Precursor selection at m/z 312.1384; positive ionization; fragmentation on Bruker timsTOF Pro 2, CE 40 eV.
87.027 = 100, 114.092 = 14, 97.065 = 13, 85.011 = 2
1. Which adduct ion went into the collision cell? [M+H]+
2. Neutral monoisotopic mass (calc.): 311.1304
3. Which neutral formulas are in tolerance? C14H21N3O3S (+2.4 ppm), C12H26NO4PS (-2.9 ppm), C11H19F2N3O5 (+5.9 ppm); 33 CHNOPSFCl formulas within 10 ppm
4. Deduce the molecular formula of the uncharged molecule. C14H21N3O3S
5. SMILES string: Cc1noc(C(NC(=O)C2CCCS2)C2CCOCC2)n1
